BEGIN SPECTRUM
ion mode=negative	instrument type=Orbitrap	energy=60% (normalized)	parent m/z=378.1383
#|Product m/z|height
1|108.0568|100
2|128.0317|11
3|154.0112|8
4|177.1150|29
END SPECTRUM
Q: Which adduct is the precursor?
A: [M+HCOO]-
Q: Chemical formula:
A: C16H17F2N5O
Q: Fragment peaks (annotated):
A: 177.1150 C9H13N4-; 128.0317 C6H4F2N-; 108.0568 C5H6N3-
Q: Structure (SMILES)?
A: Cc1ccc(N2CCN(C(=O)Nc3cc(F)cc(F)c3)CC2)nn1
